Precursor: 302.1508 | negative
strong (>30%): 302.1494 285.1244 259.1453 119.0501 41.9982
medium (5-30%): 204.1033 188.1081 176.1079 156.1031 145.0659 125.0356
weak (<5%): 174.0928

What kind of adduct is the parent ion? [M-H]-. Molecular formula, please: C16H21N3O3. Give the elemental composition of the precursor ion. C16H20N3O3-. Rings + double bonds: 8. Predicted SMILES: NC(=O)NC1(C(=O)N2CCC(c3ccc(O)cc3)CC2)CC1. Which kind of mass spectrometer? Orbitrap ID-X, MSn scans merged into one pseudo-MS2. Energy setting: NCE 20/30/40/60 merged.
